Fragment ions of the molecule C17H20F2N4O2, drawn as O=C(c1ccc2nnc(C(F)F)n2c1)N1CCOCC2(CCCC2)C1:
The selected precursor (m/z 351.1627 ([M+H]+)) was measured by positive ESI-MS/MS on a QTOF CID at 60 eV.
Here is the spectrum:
73.0202 ... 3, 78.0345 ... 13, 93.0453 ... 5, 95.0858 ... 8 "C7H11+", 105.0453 ... 3, 120.0558 ... 3 "C6H6N3+", 126.0467 ... 17, 146.0529 ... 100, 150.0467 ... 69 "C7H5FN3+", 168.0371 ... 16 "C7H4F2N3+", 169.0447 ... 16, 170.0529 ... 63 "C7H6F2N3+", 178.0420 ... 4, 183.0597 ... 8, 196.0666 ... 3, 198.0482 ... 42 "C8H6F2N3O+"
